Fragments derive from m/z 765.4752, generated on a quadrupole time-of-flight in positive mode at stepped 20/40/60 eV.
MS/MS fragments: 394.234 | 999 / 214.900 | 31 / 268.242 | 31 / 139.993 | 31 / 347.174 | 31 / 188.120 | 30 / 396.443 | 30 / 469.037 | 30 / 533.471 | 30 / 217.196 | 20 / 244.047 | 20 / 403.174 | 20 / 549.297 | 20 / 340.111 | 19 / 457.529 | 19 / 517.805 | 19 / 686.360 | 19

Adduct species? [2M+Na]+. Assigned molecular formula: C19H29N7O. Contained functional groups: amide, tertiary amine, piperidine, piperazine. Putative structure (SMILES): CC(C)C(C(=O)N1CCN(c2cncc3ncnn23)CC1)N1CCCCC1.
